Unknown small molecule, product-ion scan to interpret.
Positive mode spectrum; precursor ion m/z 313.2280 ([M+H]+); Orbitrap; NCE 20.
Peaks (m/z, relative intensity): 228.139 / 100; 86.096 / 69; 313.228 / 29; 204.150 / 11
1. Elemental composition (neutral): C20H28N2O
2. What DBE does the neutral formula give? 8
3. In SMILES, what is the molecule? CCCCc1ccc2[nH]c(C)c(CN3CCCCC3)c(=O)c2c1
4. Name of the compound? 6-butyl-2-methyl-3-(1-piperidinylmethyl)-4-quinolinol
